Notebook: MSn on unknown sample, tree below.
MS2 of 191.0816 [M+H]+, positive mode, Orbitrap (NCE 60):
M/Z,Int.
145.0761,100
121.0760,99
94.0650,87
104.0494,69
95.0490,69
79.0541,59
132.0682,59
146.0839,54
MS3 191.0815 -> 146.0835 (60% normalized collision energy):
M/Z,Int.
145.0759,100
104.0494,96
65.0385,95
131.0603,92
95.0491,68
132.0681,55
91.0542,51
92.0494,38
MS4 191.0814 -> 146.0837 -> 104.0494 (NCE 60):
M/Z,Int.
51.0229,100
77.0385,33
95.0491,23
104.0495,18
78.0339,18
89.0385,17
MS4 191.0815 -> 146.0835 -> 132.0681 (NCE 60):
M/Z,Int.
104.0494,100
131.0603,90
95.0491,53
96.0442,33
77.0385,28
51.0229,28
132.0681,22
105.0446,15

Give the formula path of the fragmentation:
C10H11N2O2+ -(CHO2)-> C9H10N2+ -(C2H4N)-> C7H6N+
C10H11N2O2+ -(CHO2)-> C9H10N2+ -(CH2)-> C8H8N2+
Q: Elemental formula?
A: C10H10N2O2
Q: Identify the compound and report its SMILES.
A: Cc1nn2c(C)cccc2c1C(=O)O
